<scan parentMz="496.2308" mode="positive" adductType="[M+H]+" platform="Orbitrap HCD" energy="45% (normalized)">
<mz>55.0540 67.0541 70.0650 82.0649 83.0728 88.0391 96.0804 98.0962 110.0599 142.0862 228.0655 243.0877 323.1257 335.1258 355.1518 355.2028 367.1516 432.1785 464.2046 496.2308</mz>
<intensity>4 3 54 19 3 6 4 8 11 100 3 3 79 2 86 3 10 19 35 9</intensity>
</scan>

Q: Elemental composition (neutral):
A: C24H29N7O5
Q: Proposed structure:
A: COC(=O)Nc1ccc(-c2nc(N3CCOCC3)c3cnn(C4CCN(C(=O)OC)CC4)c3n2)cc1
